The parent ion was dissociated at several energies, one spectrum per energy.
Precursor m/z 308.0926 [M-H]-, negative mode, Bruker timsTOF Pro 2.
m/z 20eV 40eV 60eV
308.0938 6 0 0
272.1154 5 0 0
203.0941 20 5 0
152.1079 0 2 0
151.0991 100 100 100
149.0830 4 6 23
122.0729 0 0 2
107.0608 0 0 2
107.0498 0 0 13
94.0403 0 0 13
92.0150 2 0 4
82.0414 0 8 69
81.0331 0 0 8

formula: C13H16ClN5O2
smiles: Cc1noc(Cl)c1CC(=O)N1CCCC(c2nnc[nH]2)C1
